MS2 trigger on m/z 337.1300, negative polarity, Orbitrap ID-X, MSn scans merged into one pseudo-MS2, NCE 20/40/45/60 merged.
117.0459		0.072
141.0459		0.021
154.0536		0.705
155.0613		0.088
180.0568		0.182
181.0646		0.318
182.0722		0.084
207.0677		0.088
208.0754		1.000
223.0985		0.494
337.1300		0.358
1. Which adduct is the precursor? [M-H]-
2. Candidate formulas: C10H19F5N4O3 (-1.3 ppm), C18H18N4O3 (-1.8 ppm), C13H21F3N4OS (-4.6 ppm); 29 CHNOPSFCl formulas within 5 ppm
3. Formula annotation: C18H18N4O3
4. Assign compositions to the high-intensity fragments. 223.0985 C13H11N4-; 208.0754 C12H8N4-; 207.0677 C12H7N4-
5. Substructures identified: amide, alcohol, benzene ring, pyridine, pyrazole
6. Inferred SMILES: C1(O)(C(=O)Nc2cnc3c(c2)c(C)nn3-c2ccccc2)CCOC1
